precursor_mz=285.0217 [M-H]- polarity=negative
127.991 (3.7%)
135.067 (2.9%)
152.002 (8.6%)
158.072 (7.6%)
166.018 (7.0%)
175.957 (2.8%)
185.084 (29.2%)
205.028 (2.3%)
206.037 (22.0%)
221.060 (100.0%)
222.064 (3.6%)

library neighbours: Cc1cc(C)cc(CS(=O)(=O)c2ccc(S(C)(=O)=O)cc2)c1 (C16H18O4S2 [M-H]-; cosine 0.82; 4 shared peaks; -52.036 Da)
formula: C10H11ClN4O2S
precursor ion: C10H10ClN4O2S-
smiles: CCc1nc(CS(=O)(=O)c2ccc(Cl)cn2)n[nH]1
instrument: Bruker timsTOF Pro 2
collision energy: 20/40/60 eV combined
ccs: 162.8
